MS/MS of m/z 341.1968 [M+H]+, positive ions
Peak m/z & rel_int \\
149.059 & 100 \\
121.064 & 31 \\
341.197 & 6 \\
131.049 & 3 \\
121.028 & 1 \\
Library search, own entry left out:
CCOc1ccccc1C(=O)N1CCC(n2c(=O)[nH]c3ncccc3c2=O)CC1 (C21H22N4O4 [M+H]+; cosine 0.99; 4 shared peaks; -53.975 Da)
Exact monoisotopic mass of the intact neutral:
340.1899
Q: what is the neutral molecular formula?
C19H24N4O2
Fragment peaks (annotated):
149.059 C9H9O2+, 131.049 C9H7O+, 121.064 C8H9O+
Which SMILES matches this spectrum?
CCOc1ccccc1C(=O)N1CCC(c2nc(C3CC3)n[nH]2)CC1
Can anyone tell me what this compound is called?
4-(5-CYCLOPROPYL-4H-1,2,4-TRIAZOL-3-YL)-1-(2-ETHOXYBENZOYL)PIPERIDINE
MS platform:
Orbitrap ID-X
Collision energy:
30% (normalized)
